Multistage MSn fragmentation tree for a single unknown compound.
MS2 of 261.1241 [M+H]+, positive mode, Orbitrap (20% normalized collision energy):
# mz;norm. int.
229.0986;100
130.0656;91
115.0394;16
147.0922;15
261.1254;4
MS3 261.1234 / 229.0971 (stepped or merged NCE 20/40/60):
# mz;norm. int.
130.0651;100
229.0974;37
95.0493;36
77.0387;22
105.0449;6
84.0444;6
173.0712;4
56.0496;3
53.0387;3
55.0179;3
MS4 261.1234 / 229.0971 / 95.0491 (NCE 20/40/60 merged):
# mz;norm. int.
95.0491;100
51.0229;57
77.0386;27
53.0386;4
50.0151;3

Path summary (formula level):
C14H17N2O3+, minus CH4O gives C13H13N2O2+
formula	C14H16N2O3
smiles	COC(=O)CCC(=O)N1CCC(c2ccccc2)=N1
